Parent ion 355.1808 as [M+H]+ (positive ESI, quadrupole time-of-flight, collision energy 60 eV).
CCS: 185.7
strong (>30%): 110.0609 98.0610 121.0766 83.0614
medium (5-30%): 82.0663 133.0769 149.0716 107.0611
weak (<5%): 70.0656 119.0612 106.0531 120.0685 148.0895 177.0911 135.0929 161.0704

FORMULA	C16H26N4O3S
SMILES	CN1C(=O)CC(CNS(=O)(=O)CC2CCCC2)C1c1nccn1C
